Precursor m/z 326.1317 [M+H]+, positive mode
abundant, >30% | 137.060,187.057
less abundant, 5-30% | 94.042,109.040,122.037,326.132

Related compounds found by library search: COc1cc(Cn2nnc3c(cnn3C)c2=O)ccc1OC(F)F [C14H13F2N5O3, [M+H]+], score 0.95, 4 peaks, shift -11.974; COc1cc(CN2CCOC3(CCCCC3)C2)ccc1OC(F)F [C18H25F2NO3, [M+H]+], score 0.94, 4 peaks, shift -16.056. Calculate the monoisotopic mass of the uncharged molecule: 325.1238. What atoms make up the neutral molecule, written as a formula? C15H17F2N3O3. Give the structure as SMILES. COc1cc(CN(C)C(=O)c2cnn(C)c2)ccc1OC(F)F. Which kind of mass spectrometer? Bruker timsTOF Pro 2. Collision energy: 20/40/60 eV combined. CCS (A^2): 175.7.
